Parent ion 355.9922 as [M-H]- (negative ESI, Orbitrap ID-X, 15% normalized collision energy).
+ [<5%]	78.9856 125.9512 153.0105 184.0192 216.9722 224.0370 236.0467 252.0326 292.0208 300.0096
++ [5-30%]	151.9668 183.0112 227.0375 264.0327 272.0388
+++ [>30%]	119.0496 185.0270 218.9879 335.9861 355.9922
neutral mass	357.0005
precursor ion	C12H13Cl2FNO4S-
fragments	335.9861 C12H12Cl2NO4S-, 185.0270 C8H9O3S-, 183.0112 C8H7O3S-
formula	C12H14Cl2FNO4S
smiles	CS(=O)(=O)c1ccc(C(O)C(CF)NC(=O)C(Cl)Cl)cc1
name	Florfenicol
